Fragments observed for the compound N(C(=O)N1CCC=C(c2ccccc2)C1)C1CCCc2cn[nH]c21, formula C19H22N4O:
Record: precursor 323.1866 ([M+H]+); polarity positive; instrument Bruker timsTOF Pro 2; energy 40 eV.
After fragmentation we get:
strong (>30%): 121.077 [C7H9N2+] 160.113 [C11H14N+]
medium (5-30%): 186.092 [C12H12NO+] 94.066 [C6H8N+] 128.063 [C10H8+]
weak (<5%): 143.086 [C11H11+] 132.081 [C9H10N+] 131.086 [C10H11+]
CCS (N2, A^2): 182.8
